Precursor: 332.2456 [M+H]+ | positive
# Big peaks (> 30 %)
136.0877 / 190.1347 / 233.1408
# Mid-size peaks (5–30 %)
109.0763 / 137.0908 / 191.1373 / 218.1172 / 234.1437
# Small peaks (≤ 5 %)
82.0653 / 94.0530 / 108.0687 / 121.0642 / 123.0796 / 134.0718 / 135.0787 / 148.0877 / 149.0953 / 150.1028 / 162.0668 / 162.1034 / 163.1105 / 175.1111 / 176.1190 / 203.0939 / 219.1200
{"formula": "C18H29N5O", "fragments": "233.1408 C12H17N4O+, 218.1172 C11H14N4O+, 190.1347 C11H16N3+, 136.0877 C7H10N3+, 109.0763 C6H9N2+", "groups": "urea; piperidine; pyrimidine", "smiles": "CCc1cc(N2CCC(NC(=O)N3CCCCC3C)CC2)ncn1", "name": "N-[1-(6-ethylpyrimidin-4-yl)piperidin-4-yl]-2-methylpiperidine-1-carboxamide", "instrument": "Bruker timsTOF Pro 2", "collision_energy": "60 eV", "ccs": "190.8"}
